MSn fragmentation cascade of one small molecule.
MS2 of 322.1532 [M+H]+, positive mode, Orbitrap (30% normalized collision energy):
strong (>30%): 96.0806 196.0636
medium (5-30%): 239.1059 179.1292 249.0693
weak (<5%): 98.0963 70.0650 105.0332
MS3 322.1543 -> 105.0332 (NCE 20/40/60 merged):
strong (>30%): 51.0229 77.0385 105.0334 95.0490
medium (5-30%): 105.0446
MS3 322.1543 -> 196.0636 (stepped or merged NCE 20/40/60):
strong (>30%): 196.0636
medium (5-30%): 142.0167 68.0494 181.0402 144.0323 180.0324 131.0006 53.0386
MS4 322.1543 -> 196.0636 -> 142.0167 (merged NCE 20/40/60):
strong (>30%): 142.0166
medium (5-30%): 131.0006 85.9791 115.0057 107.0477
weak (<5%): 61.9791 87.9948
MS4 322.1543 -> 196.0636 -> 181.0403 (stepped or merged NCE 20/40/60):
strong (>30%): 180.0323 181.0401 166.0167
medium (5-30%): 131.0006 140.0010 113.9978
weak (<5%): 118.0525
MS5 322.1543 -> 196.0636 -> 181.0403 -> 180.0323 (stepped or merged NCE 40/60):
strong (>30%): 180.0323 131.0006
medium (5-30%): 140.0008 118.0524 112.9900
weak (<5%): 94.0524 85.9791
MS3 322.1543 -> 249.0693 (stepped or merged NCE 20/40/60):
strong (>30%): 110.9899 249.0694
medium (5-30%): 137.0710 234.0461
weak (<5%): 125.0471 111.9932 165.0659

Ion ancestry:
C14H21ClN7+ -(C5H10N4)-> C9H11ClN3+ -(C4H6)-> C5H5ClN3+
C14H21ClN7+ -(C5H10N4)-> C9H11ClN3+ -(CH3)-> C8H8ClN3+ -(H)-> C8H7ClN3+
{"formula": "C14H20ClN7", "smiles": "CN(c1ncc(Cl)cn1)C1CCN(Cc2ncnn2C)CC1"}
